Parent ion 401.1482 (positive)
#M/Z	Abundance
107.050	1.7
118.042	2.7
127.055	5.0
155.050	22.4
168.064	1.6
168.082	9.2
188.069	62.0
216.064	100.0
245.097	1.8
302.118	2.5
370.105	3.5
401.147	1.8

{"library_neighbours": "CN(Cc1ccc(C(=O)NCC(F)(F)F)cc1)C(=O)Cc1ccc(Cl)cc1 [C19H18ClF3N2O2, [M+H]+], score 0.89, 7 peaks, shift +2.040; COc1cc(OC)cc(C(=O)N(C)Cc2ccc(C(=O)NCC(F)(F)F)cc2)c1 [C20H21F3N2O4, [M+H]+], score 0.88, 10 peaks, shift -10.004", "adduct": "[M+H]+", "formula": "C22H19F3N2O2", "fragments": "370.105 C21H15F3NO2+, 216.064 C10H9F3NO+, 188.069 C9H9F3N+", "smiles": "c1cc(CN(C)C(=O)c2ccc3ccccc3c2)ccc1C(=O)NCC(F)(F)F", "instrument": "Bruker timsTOF Pro 2", "collision_energy": "40 eV", "ccs": "199.5"}
